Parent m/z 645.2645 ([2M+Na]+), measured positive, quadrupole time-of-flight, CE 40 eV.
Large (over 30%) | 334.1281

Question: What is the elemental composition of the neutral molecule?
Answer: C16H17N5O2
Question: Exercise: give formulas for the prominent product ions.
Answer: 334.1281 C16H17N5NaO2+
